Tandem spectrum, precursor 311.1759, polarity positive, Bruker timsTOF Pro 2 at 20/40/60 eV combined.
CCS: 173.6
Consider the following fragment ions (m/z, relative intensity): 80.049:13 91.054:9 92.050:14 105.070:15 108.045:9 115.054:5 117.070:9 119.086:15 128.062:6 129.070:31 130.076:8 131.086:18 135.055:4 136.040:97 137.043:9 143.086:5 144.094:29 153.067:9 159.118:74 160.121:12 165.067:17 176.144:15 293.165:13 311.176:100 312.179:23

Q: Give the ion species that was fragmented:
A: [M+H]+
Q: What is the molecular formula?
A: C19H22N2O2
Q: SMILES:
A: Cc1ccc(C)c(C2CCCN2C(=O)c2c[nH]c(C)cc2=O)c1
Q: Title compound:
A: 5-[2-(2,5-dimethylphenyl)pyrrolidine-1-carbonyl]-2-methyl-1,4-dihydropyridin-4-one
